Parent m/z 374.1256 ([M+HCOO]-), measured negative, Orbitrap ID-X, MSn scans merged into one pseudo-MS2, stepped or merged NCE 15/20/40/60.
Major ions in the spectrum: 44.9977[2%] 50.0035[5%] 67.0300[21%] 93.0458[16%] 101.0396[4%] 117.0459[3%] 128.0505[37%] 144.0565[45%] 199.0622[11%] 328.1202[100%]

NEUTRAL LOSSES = CH2O2 (formic acid from the adduct) to 328.1202
FORMULA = C19H15N5O
GROUPS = amide, benzene ring, pyridine, imidazole
SMILES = O=C(NCc1ccnc(-n2ccnc2)c1)c1cncc2ccccc12
